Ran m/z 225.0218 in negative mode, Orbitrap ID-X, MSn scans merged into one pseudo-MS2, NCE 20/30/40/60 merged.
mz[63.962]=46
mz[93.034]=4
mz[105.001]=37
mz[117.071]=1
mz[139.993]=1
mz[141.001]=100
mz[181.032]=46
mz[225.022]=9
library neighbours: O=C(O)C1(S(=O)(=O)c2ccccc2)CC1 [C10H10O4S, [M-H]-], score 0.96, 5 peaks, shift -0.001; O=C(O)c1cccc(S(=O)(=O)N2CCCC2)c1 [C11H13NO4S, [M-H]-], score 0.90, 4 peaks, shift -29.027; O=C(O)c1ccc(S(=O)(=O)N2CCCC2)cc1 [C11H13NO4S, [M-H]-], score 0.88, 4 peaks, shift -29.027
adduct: [M-H]-
candidate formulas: C11H11FS2 (+2.0 ppm), C8H12F2OS2 (-3.0 ppm), C13H7ClN2 (-3.1 ppm), C10H10O4S (-4.0 ppm); 7 CHNOPSFCl formulas within 5 ppm
formula: C10H10O4S
fragments: 181.032 C9H9O2S-, 141.001 C6H5O2S-, 105.001 C3H5O2S-, 93.034 C6H5O-, 63.962 O2S-
neutral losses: CO2 (carbon dioxide) to 181.032
smiles: O=C(O)c1ccc(S(=O)(=O)C2CC2)cc1
